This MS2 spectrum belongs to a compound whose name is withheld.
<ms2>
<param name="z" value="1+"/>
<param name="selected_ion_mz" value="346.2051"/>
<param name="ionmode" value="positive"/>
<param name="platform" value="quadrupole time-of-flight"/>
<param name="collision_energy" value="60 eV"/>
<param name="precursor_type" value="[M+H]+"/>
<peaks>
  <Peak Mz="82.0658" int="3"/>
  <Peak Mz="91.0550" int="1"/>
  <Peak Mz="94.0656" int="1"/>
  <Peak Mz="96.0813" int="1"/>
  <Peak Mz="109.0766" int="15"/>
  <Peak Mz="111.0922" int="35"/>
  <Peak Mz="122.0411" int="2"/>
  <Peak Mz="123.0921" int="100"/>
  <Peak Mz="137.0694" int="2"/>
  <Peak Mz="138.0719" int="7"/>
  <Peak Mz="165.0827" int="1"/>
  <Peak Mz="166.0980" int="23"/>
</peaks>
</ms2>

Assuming [M+H]+, subtracting the adduct gives 346.2051 - 1.0073 = 345.1978 Da for the neutral.
Candidate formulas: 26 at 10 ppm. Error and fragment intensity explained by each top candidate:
C15H25F2N5O2 +0.6 ppm, 100%
C18H24FN5O +3.9 ppm, 100%
C13H27N7O2S +9.1 ppm, 100%
C15H25F2N5O2 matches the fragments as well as C18H24FN5O; still, the formula is C18H24FN5O (+3.9 ppm, RDBE 9).
Which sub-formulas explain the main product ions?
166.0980 C8H12N3O+, loss of C10H13FN2
138.0719 C8H9FN+, loss of C10H16N4O
123.0921 C7H11N2+, loss of C11H14FN3O
111.0922 C6H11N2+, loss of C12H14FN3O
82.0658 C5H8N+, loss of C13H17FN4O
Explained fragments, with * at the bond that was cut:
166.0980 *C(=O)NCc1c(C)nn(C)c1C
123.0921 *Cc1c(C)nn(C)c1C
111.0922 *c1c(C)nn(C)c1C
The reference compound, Cc1nn(C)c(C)c1CNC(=O)N1CCN(c2ccccc2F)CC1, has the formula C18H24FN5O.
